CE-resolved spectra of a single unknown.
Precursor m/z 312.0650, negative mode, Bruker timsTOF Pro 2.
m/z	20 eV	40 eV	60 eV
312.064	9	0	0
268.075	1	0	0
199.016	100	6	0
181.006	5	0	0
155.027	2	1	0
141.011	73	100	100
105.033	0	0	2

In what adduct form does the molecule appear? [M-H]-. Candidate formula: C14H16ClNO5. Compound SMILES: Cc1cc(OCC(=O)N2CCOCC2C(=O)O)ccc1Cl.
